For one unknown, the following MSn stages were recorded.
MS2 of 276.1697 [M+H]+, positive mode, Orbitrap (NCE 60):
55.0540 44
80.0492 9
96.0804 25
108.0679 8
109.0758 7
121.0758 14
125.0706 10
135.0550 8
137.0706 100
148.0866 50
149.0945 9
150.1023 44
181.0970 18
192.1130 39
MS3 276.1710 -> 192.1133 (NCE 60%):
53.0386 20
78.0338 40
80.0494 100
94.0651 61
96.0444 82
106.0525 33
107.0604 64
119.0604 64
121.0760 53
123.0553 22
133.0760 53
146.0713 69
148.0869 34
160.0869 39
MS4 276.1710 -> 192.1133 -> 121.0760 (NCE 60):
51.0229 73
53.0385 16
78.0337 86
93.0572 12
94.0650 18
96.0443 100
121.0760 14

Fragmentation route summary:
C15H22N3O2+ -(C5H8O)-> C10H14N3O+ -(C3H5NO)-> C7H9N2+
FORMULA	C15H21N3O2
SMILES	CN(C(=O)CC1CC1)c1ccc(N2CCOCC2)nc1
